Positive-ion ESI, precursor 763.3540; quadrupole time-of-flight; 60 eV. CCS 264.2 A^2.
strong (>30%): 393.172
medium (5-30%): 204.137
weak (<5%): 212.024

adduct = [2M+Na]+
neutral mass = 370.1816
formula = C17H24F2N4O3
smiles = C1CCC12CN(C(=O)Nc1cc(OC(F)F)n(C)n1)C2C1CCOCC1
